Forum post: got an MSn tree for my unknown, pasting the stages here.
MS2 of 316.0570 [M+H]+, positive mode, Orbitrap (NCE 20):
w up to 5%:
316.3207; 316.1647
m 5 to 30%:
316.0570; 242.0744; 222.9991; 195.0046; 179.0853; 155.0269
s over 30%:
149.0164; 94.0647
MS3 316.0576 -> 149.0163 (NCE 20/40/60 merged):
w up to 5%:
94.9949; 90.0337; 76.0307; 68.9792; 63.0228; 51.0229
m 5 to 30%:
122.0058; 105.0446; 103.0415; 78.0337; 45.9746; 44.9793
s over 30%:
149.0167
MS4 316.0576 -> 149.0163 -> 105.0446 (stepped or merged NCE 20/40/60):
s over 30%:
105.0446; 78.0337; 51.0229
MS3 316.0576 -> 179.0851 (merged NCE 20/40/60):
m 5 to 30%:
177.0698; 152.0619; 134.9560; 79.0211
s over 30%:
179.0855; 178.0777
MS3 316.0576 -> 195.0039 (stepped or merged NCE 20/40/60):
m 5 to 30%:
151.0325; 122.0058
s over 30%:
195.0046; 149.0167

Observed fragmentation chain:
C15H14N3OS2+ -(C8H9NOS)-> C7H5N2S+ -(CS)-> C6H5N2+
C15H14N3OS2+ -(C7H7NO)-> C8H7N2S2+
1. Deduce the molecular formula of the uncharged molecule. C15H13N3OS2
2. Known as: 2-[(2,1,3-benzothiadiazol-5-ylmethyl)sulfanyl]-N-phenylacetamide
3. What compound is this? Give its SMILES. O=C(CSCc1ccc2nsnc2c1)Nc1ccccc1
